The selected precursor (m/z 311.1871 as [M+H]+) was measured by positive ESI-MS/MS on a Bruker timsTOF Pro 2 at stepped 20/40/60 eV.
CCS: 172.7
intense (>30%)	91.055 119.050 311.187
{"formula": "C18H22N4O", "fragments": "119.050 C8H7O+, 91.055 C7H7+", "smiles": "Cc1ccccc1C(=O)N1CCCC(c2n[nH]c(C3CC3)n2)C1"}
